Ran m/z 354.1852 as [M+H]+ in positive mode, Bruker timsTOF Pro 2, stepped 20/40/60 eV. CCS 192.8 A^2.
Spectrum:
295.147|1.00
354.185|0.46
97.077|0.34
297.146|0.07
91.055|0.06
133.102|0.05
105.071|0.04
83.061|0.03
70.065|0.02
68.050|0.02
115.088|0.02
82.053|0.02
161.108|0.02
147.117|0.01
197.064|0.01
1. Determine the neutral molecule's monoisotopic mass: 353.1773
2. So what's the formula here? C17H27N3O3S
3. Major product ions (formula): 295.147 C15H23N2O2S+; 97.077 C5H9N2+; 91.055 C7H7+
4. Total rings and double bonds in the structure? 6
5. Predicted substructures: amide, tertiary amine, sulfonamide, benzene ring, piperazine
6. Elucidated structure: CCC(C)c1ccc(S(=O)(=O)N2CCN(CCC(N)=O)CC2)cc1
